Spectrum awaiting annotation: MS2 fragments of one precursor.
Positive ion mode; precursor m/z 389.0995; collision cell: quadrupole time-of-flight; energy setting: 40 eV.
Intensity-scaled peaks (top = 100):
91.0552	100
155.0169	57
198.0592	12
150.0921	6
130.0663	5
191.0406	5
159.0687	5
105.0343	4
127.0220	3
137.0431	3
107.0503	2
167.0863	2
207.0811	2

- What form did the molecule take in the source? [M+H]+
- What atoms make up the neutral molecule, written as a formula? C19H20N2O3S2
- Structure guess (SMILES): c1(-c2ccccc2)cc(CSCc2cccc(S(=O)(=O)N(C)C)c2)no1
